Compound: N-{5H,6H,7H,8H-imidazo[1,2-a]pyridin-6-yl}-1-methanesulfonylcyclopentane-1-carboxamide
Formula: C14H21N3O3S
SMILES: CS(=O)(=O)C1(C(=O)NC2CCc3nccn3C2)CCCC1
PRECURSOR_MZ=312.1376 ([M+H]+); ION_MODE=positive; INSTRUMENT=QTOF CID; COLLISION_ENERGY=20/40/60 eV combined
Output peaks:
(95.0609,106) [C5H7N2+]
(119.0611,98) [C7H7N2+]
(120.0686,84) [C7H8N2+]
(121.0765,144) [C7H9N2+]
(136.0877,149) [C7H10N3+]
(232.1453,236) [C13H18N3O+]
(233.1522,124) [C13H19N3O+]
(312.1390,1000) [C14H22N3O3S+]
Ion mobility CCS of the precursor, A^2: 163.6
